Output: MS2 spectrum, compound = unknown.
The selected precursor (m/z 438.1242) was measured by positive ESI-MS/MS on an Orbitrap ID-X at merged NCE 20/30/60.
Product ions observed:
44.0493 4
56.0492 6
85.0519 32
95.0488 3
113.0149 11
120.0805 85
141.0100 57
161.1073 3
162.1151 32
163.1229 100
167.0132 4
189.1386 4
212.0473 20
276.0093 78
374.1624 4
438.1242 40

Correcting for [M+H]+, the parent compound comes out at 438.1242 - 1.0073 = 437.1169 Da.
Elemental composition C20H24ClN3O4S (-1.6 ppm, RDBE 10), picked from 118 formulas within 5 ppm.
Fragments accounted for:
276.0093 C10H11ClNO4S+, loss of C10H14N2
212.0473 C10H11ClNO2+, loss of C10H14N2O2S
163.1229 C10H15N2+, loss of C10H10ClNO4S
162.1151 C10H14N2+, loss of C10H11ClNO4S
141.0100 C7H6ClO+, loss of C13H19N3O3S
120.0805 C8H10N+, loss of C12H15ClN2O4S
85.0519 C4H7NO+, loss of C16H18ClN2O3S
Observed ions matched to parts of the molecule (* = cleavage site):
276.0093 *S(=O)(=O)CCNC(=O)COc1ccc(Cl)cc1
212.0473 *CCNC(=O)COc1ccc(Cl)cc1
163.1229 *N1CCN(c2ccccc2)CC1
162.1151 *N1CCN(c2ccccc2)CC1
Record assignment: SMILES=C(CNC(=O)COc1ccc(Cl)cc1)S(=O)(=O)N1CCN(c2ccccc2)CC1; formula=C20H24ClN3O4S
